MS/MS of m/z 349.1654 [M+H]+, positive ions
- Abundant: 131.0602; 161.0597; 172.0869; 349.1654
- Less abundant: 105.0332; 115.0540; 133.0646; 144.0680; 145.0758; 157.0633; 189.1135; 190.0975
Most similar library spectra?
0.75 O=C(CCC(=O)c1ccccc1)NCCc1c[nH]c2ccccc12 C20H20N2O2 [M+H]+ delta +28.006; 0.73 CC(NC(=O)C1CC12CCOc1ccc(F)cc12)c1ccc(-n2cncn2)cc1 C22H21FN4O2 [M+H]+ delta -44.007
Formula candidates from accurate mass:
C20H20N4O2 (-1.4 ppm), C13H26F2O8 (-4.2 ppm), C17H21FN4O3 (-4.7 ppm); 32 CHNOPSFCl formulas within 5 ppm
Molecular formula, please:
C20H20N4O2
Fragment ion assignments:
189.1135 C10H13N4+, 172.0869 C10H10N3+, 161.0597 C10H9O2+, 145.0758 C9H9N2+, 144.0680 C9H8N2+, 133.0646 C9H9O+, 131.0602 C8H7N2+, 105.0332 C7H5O+
Characteristic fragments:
105.0332 = benzoyl
Resolved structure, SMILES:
Cn1cc(-c2ncccc2CNC(=O)CCC(=O)c2ccccc2)cn1
MS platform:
Orbitrap ID-X
Collision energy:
merged NCE 20/30/60
